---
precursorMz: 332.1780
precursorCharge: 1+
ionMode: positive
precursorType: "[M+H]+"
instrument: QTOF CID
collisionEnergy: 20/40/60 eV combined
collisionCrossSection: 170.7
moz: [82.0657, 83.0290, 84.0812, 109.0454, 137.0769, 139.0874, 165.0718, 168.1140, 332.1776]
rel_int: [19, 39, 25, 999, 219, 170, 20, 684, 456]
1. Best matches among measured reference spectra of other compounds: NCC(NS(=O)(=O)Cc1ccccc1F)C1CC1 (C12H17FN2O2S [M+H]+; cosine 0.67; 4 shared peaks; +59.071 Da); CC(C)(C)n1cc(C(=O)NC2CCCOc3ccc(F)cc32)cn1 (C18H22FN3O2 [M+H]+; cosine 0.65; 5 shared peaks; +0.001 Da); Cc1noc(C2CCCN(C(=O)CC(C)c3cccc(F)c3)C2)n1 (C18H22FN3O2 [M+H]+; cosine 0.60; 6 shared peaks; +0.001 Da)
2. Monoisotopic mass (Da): 331.1696
3. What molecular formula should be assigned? C18H22FN3O2
4. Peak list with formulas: 137.0769 C9H10F+, 109.0454 C7H6F+
5. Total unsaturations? 9
6. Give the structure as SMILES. C(c1cccc(F)c1)C(C)C(=O)N1CCCC(c2nc(C)no2)C1
